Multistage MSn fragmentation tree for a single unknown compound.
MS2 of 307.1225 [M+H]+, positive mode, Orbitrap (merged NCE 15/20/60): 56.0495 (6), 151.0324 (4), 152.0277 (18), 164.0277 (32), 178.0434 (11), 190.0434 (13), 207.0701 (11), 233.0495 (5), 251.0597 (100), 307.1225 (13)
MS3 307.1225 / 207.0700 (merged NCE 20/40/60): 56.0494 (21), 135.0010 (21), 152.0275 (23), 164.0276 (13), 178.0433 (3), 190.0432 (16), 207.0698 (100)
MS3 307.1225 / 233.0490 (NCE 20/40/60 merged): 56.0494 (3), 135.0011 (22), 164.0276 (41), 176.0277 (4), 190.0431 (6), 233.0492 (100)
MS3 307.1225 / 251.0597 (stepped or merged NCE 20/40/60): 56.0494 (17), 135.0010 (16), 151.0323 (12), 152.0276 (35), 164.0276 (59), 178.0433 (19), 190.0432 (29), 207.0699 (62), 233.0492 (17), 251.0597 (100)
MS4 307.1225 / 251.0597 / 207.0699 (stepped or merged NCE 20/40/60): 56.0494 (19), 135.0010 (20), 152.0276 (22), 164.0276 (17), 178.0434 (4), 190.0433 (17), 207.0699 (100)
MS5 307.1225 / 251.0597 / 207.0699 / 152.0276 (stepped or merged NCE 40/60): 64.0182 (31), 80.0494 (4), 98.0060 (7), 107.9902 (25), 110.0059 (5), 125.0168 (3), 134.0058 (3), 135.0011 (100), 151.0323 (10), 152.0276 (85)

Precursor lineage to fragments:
C14H19N4O2S+, minus C5H8O2 gives C9H11N4S+
C14H19N4O2S+, minus C4H10O gives C10H9N4OS+
C14H19N4O2S+, minus C4H8 gives C10H11N4O2S+, minus CO2 gives C9H11N4S+, minus C3H5N gives C6H6N3S+
- Which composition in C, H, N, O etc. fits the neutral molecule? C14H18N4O2S
- Structure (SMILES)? CC(C)(C)OC(=O)NC1CN(c2ncnc3ccsc23)C1
